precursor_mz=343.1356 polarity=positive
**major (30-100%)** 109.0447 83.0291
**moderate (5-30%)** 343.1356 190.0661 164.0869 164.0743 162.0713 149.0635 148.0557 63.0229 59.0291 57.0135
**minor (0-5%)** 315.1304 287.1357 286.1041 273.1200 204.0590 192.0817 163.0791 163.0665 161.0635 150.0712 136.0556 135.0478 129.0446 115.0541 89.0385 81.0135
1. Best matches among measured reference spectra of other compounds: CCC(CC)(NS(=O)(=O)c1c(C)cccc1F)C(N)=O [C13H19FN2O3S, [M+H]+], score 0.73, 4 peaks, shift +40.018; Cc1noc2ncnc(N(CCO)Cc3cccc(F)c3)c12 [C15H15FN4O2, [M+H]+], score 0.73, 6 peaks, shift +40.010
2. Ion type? [M+H]+
3. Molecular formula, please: C18H16F2N4O
4. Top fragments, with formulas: 109.0447 C7H6F+; 89.0385 C7H5+
5. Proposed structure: Cc1ccc(F)cc1-n1nnc(C(=O)NCc2ccccc2F)c1C
6. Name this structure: N-(2-fluorobenzyl)-1-(5-fluoro-2-methylphenyl)-5-methyl-1H-1,2,3-triazole-4-carboxamide
7. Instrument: Orbitrap ID-X, MSn scans merged into one pseudo-MS2
8. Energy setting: merged NCE 20/30/40/60
